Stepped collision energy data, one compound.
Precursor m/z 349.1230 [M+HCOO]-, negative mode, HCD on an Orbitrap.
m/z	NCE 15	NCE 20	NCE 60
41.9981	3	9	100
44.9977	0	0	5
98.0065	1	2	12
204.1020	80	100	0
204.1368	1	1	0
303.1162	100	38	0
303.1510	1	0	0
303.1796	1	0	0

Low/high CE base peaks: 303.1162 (C16H19N2O2S-) / 41.9981 (CNO-).
FRAGMENTS	303.1162 C16H19N2O2S-, 204.1020 C12H14NO2-, 98.0065 C4H4NS-, 41.9981 CNO-
FORMULA	C16H20N2O2S
SMILES	CC(O)(CCc1ccccc1)CNC(=O)Nc1cccs1
